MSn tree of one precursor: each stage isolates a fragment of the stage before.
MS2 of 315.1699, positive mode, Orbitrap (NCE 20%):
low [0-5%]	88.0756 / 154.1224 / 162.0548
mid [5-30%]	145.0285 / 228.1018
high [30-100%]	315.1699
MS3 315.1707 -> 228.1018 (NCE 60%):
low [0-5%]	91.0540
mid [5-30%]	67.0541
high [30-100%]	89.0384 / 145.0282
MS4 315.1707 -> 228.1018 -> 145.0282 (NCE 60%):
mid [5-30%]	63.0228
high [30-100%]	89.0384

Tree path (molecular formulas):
C18H23N2O3+ -(C4H9NO)-> C14H14NO2+ -(C5H9N)-> C9H5O2+
Adduct	[M+H]+
Formula	C18H22N2O3
Smiles	O=C(NCC1(N2CCOCC2)CCC1)c1cc2ccccc2o1
